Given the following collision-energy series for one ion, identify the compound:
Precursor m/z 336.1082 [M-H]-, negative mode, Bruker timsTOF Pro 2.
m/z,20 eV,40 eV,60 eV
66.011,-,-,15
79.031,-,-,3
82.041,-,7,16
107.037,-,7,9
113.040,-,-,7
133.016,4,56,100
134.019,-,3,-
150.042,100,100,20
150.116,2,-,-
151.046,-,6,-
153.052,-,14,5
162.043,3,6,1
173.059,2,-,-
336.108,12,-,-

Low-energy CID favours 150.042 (C5H4N5O-), whereas high-energy CID favours 133.016 (C5HN4O-).
FORMULA	C15H14F3N5O
SMILES	FC(F)(F)c1ccc(C(C)CNc2nc(=O)c3cn[nH]c3[nH]2)cc1
NAME	6-({2-[4-(trifluoromethyl)phenyl]propyl}amino)-1H,4H,7H-pyrazolo[3,4-d]pyrimidin-4-one
